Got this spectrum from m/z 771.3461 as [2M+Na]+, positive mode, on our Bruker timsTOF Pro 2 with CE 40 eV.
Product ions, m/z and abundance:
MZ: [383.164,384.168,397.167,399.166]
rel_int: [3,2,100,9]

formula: C19H26N4O2S
